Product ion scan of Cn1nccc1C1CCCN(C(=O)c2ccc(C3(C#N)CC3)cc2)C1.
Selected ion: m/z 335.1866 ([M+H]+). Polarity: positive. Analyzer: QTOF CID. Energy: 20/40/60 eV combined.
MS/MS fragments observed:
strong (>30%): 115.055 170.061 335.187
medium (5-30%): 116.052 140.050 141.058 142.065
